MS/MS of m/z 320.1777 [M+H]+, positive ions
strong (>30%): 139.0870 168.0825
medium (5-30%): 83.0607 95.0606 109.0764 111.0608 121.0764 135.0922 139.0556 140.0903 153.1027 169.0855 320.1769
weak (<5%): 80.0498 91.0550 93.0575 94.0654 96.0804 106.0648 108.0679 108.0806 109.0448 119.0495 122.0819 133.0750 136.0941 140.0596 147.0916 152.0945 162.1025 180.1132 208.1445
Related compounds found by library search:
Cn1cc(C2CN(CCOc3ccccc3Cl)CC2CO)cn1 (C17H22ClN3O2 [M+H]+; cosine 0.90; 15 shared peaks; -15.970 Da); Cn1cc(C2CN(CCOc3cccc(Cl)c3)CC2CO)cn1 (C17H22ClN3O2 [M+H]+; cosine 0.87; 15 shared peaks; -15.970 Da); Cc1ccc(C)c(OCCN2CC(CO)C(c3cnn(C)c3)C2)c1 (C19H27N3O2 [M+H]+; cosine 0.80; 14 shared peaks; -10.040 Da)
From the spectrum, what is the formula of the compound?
C17H22FN3O2
Diagnostic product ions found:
109.0448 = fluorobenzyl
Elucidated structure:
Cn1cc(C2CN(CCOc3ccccc3F)CC2CO)cn1
MS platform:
Bruker timsTOF Pro 2
Collision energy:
40 eV
CCS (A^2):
177.5
